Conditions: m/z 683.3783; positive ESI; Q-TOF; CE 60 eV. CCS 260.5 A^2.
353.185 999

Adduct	[2M+Na]+
Neutral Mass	330.1943
Formula	C19H26N2O3
